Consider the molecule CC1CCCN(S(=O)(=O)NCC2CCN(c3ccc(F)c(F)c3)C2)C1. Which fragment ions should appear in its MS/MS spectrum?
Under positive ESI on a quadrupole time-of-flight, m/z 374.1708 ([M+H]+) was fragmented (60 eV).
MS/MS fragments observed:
strong (>30%): 113.0203 140.0309 142.0468 179.0546 182.0782 194.0784
medium (5-30%): 100.1126 127.0358 148.0559 153.0405 154.0469 162.0718 166.0470 167.0554 180.0622 192.0627
Collision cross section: 184.9
